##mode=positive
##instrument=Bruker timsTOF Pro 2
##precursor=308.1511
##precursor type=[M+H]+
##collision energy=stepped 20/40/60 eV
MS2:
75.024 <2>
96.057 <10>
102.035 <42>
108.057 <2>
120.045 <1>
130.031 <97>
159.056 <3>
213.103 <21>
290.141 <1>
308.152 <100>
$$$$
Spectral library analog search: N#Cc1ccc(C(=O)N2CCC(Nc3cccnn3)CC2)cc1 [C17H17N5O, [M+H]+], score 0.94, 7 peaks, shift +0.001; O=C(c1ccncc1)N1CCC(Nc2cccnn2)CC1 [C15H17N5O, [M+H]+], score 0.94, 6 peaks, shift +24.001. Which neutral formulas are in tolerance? C17H17N5O (+1.7 ppm), C16H21NO5 (+6.0 ppm), C14H23F2NO2S (+6.7 ppm); 24 CHNOPSFCl formulas within 10 ppm. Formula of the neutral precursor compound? C17H17N5O. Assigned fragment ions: 213.103 C13H13N2O+, 159.056 C9H7N2O+, 130.031 C8H4NO+, 102.035 C7H4N+, 96.057 C4H6N3+. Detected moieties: amide; nitrile; benzene ring; piperidine. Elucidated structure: N#Cc1cccc(C(=O)N2CCC(Nc3cccnn3)CC2)c1.
